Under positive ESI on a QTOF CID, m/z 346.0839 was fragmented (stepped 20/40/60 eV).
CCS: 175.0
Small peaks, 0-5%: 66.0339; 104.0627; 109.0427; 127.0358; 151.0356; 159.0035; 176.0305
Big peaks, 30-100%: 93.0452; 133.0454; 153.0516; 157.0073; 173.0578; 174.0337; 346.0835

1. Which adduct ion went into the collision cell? [M+H]+
2. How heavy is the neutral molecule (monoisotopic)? 345.0759
3. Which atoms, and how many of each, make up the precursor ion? C14H15F3N3O2S+
4. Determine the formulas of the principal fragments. 173.0578 C9H8F3+, 157.0073 C5H5N2O2S+, 127.0358 C7H5F2+, 93.0452 C5H5N2+
5. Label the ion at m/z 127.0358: C7H5F2+
6. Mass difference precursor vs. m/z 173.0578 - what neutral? C5H7N3O2S
7. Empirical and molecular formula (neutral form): C14H14F3N3O2S
8. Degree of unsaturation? 8
9. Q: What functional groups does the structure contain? aniline nitrogen, sulfonamide, benzene ring, pyridine, trifluoromethyl
10. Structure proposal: CC(Nc1ncccc1S(N)(=O)=O)c1ccc(C(F)(F)F)cc1
